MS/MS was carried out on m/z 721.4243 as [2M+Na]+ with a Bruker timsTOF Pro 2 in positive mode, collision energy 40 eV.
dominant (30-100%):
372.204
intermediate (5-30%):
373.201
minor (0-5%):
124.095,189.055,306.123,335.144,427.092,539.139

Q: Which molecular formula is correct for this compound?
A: C19H28FN3O2
Q: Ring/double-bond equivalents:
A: 7
